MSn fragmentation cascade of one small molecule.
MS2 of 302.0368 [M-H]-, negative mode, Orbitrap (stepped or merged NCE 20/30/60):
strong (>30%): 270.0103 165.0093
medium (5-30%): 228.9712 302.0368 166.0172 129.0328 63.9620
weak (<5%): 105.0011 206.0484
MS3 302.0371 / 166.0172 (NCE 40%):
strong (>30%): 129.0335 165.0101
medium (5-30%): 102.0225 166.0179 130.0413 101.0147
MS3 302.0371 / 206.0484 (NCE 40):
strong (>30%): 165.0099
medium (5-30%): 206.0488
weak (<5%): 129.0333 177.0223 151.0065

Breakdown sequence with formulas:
C11H13ClN3O3S-, minus C4H8O3S gives C7H5ClN3-
Provide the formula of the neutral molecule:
C11H14ClN3O3S
Translate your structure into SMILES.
COC(C)CS(=O)(=O)Nc1cc(Cl)cc2cn[nH]c12
